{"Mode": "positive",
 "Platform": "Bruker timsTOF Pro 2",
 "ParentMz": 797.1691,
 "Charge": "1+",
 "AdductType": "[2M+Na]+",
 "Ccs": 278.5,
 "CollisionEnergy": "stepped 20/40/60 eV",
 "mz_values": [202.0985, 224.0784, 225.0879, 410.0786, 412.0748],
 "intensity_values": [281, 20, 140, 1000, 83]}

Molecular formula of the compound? C18H17N3O5S
Degree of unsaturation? 12
Structure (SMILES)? Cc1c(NS(=O)(=O)c2ccc(C(=O)O)cc2)c(=O)n(-c2ccccc2)n1C
